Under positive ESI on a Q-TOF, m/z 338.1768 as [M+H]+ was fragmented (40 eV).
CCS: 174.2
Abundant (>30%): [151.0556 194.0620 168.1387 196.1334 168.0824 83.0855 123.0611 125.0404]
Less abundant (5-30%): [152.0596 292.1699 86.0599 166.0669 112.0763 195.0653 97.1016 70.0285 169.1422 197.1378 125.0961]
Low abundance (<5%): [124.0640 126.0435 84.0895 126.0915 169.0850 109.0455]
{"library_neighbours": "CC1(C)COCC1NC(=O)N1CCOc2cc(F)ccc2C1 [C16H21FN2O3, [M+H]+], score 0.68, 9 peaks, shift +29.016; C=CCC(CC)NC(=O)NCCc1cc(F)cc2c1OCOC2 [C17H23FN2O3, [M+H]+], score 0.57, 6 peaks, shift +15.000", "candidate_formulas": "C18H24FNO4 (+1.7 ppm), C15H29Cl2N3O (+2.2 ppm), C12H25FN5O3P (+4.8 ppm), C13H24F5NO3 (+5.6 ppm), C11H21F2N7O3 (+6.3 ppm); 34 CHNOPSFCl formulas within 10 ppm", "formula": "C18H24FNO4", "precursor_ion": "C18H25FNO4+", "smiles": "c1c(F)ccc2c1OCCN(C(=O)C(C)(CC(=O)O)CC(C)C)C2", "name": "3-(8-fluoro-2,3,4,5-tetrahydro-1,4-benzoxazepine-4-carbonyl)-3,5-dimethylhexanoic acid"}
